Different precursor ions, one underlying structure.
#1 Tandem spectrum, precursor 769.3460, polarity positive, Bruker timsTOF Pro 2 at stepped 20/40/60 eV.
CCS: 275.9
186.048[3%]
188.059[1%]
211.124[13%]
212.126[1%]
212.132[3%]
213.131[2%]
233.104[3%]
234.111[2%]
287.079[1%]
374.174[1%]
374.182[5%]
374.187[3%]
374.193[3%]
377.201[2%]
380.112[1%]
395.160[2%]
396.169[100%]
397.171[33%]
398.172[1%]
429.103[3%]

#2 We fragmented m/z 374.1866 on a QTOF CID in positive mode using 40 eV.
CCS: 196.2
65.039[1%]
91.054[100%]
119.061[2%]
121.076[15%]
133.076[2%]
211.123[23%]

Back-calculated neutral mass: 373.1784 from 769.3460 as [2M+Na]+; 373.1793 from 374.1866 as [M+H]+.
Question: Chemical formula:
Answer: C23H23N3O2
Question: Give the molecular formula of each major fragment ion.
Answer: from the [2M+Na]+ precursor, 396.169 C23H23N3NaO2+; 211.124 C14H15N2+
Question: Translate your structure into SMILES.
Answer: O=C(NC1CCCc2c1cnn2Cc1ccccc1)C1Cc2ccccc2O1
